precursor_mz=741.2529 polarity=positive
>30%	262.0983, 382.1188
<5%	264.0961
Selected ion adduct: [2M+Na]+. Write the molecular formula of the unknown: C18H21N3O3S. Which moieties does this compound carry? amide, phenol, benzene ring, pyrrolidine, thiazole. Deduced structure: Cc1csc(C(C)NC(=O)C2CCCN2C(=O)c2ccccc2O)n1. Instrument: Bruker timsTOF Pro 2. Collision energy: 20/40/60 eV combined. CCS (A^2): 257.1.
